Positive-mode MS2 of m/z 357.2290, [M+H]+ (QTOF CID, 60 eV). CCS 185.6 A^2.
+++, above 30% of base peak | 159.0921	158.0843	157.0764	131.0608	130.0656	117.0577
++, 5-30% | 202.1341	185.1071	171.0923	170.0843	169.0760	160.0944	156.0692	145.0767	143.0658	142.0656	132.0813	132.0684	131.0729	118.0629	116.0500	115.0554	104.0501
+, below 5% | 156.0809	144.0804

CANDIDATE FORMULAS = C20H28N4O2 (+1.4 ppm), C16H33FO7 (+1.9 ppm), C14H33ClN4O4 (+7.6 ppm); 36 CHNOPSFCl formulas within 10 ppm
FORMULA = C20H28N4O2
FRAGMENTS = 159.0921 C10H11N2+; 158.0843 C10H10N2+; 157.0764 C10H9N2+; 131.0608 C8H7N2+; 130.0656 C9H8N+
RDBE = 9
SMILES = O=C(NCCC1CCCOC1)N1CCN(c2cccc3[nH]ccc23)CC1
NAME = 4-(1H-indol-4-yl)-N-[2-(oxan-3-yl)ethyl]piperazine-1-carboxamide
